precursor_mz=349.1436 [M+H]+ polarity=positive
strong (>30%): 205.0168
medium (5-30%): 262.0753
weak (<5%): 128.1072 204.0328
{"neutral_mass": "348.1353", "formula": "C17H21ClN4O2", "fragments": "262.0753 C13H13ClN3O+, 205.0168 C10H6ClN2O+", "smiles": "CC(CNC(=O)c1ccn(-c2ccccc2Cl)n1)N1CCOCC1", "instrument": "Bruker timsTOF Pro 2", "collision_energy": "40 eV", "ccs": "184.6"}
